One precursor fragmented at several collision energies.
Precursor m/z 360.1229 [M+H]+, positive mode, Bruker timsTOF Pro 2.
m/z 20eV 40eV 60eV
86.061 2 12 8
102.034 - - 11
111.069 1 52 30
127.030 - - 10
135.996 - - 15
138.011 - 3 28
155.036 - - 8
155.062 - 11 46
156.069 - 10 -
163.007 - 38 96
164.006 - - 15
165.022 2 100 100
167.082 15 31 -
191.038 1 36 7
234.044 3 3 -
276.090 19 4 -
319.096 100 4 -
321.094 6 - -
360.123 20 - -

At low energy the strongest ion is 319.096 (C15H16ClN4O2+), but at high energy 165.022 (C8H6ClN2+) outgrows it.
1. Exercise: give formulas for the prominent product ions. 319.096 C15H16ClN4O2+; 276.090 C14H15ClN3O+; 191.038 C10H8ClN2+; 167.082 C8H11N2O2+; 165.022 C8H6ClN2+; 163.007 C8H4ClN2+; 156.069 C10H8N2+; 138.011 C7H5ClN+
2. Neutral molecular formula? C17H18ClN5O2
3. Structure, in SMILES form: Cc1noc(C2COCCN2C2CN(c3cccc(Cl)c3C#N)C2)n1
